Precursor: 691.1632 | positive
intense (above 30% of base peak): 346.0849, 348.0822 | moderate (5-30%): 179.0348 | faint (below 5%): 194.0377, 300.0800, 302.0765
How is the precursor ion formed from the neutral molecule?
[2M+H]+
Monoisotopic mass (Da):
345.0768
Which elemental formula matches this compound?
C18H16ClNO4
Precursor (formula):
C36H33Cl2N2O8+
Product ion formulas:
346.0849 C18H17ClNO4+, 179.0348 C9H7O4+
Which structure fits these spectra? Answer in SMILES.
OC(=O)COc1cccc(C(=O)N2CCc3c(Cl)cccc3C2)c1
MS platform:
Bruker timsTOF Pro 2
Energy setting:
stepped 20/40/60 eV
CCS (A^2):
242.5
